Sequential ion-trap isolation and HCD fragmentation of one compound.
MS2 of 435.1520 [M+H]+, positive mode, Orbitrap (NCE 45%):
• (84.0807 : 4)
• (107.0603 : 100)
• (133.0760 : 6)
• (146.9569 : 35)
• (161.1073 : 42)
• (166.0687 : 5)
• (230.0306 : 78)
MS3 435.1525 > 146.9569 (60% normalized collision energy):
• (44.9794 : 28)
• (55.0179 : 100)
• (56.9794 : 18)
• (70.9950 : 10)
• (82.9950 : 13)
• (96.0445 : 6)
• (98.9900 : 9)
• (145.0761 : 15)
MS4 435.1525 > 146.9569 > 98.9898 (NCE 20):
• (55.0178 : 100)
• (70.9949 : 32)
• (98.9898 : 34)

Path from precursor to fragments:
C20H27N4O3S2+ -(C16H24N4O)-> C4H3O2S2+ -(OS)-> C4H3OS+
1. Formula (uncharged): C20H26N4O3S2
2. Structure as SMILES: O=C(NC1CCN(c2ccccn2)CC1)C1CCCCN1S(=O)(=O)c1cccs1
